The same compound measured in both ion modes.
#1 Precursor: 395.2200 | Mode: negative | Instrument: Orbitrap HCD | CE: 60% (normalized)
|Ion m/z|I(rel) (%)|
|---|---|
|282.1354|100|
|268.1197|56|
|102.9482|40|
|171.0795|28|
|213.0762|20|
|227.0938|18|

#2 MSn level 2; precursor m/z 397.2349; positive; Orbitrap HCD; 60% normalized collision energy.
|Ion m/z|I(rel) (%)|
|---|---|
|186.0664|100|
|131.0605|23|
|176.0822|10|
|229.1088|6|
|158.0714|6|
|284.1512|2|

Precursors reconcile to 396.2273 from 395.2200 as [M-H]-; 396.2276 from 397.2349 as [M+H]+.
FORMULA: C21H28N6O2
FRAGMENTS: from the [M+H]+ precursor, 229.1088 C12H13N4O+, 186.0664 C10H8N3O+, 176.0822 C9H10N3O+, 158.0714 C9H8N3+, 131.0605 C8H7N2+
SMILES: CNc1ncnc2cc(C(=O)N3CCN(CC(=O)N4CCCCC4)CC3)ccc12
